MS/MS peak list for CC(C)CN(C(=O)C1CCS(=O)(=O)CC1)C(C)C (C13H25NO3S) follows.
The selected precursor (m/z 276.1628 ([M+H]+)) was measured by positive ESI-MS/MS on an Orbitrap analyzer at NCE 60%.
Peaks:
+++ (>30%): 133.031 [C5H9O2S+]	67.054 [C5H7+] | ++ (5-30%): 69.070 [C5H9+]	57.070 [C4H9+]	55.054 [C4H7+]	41.038 [C3H5+] | + (<5%): 161.026 [C6H9O3S+]	160.042 [C6H10NO2S+]	74.096 [C4H12N+]	65.038 [C5H5+]
